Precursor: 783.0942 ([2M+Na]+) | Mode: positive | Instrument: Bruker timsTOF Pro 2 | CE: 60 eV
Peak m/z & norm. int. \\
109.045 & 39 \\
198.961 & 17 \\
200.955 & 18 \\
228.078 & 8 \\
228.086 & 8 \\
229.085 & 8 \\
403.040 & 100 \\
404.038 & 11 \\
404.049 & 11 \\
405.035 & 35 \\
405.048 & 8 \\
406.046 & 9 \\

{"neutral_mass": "380.0510", "formula": "C16H14ClFN4O2S", "diagnostic_ions": "109.045 = fluorobenzyl", "rdbe": "11", "smiles": "Cc1c(NS(=O)(=O)c2ccccc2Cl)nnn1Cc1ccccc1F"}
